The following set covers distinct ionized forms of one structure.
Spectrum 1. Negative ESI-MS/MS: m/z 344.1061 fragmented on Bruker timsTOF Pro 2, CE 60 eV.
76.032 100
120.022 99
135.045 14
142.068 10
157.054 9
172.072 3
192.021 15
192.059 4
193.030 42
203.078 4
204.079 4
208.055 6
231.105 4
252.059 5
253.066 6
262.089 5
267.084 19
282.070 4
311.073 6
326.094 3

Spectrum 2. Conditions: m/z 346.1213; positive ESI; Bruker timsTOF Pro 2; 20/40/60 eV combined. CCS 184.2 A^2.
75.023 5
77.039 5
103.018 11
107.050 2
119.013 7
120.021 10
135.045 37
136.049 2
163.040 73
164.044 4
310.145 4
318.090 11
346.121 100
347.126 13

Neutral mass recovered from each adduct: 345.1134 from 344.1061 as [M-H]-, 345.1140 from 346.1213 as [M+H]+.
Formula	C19H20ClNO3
Fragments	from the [M-H]- precursor, 311.073 C18H14ClNO2-; 192.021 C10H7ClNO-; 157.054 C10H7NO-; 135.045 C8H7O2-; 76.032 C6H4-
Smiles	CCc1ccc(Cl)c(CC)c1NC(=O)c1cccc(C(=O)OC)c1
